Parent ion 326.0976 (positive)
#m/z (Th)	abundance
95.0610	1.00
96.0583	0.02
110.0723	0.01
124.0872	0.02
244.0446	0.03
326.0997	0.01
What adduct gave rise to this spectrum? [M+H]+
Mass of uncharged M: 325.0896
Formula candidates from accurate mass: C14H13F6NO (+0.6 ppm), C14H16FN3O3S (+2.1 ppm), C15H9F2N7 (+4.8 ppm); 66 CHNOPSFCl formulas within 10 ppm
Which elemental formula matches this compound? C14H16FN3O3S
SMILES: CN(Cc1cnn(C)c1)C(=O)CS(=O)(=O)c1ccc(F)cc1
MS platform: Bruker timsTOF Pro 2
Collision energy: 20/40/60 eV combined
Collision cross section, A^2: 172.4
